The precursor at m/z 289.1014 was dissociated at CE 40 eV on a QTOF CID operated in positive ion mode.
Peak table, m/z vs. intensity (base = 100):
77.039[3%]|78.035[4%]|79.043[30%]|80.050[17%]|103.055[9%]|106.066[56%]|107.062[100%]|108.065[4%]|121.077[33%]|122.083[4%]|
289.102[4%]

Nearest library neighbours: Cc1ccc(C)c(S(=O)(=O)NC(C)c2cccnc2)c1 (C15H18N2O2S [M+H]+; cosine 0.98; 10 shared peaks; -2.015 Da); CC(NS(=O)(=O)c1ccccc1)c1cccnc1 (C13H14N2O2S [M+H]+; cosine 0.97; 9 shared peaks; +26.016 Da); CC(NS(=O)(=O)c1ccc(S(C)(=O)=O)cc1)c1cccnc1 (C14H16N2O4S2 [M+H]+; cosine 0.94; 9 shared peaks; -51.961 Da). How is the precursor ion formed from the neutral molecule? [M+H]+. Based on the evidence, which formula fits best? C15H16N2O2S. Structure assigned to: 4-ethenyl-N-[1-(pyridin-3-yl)ethyl]benzene-1-sulfonamide. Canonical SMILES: C=Cc1ccc(S(=O)(=O)NC(C)c2cccnc2)cc1.
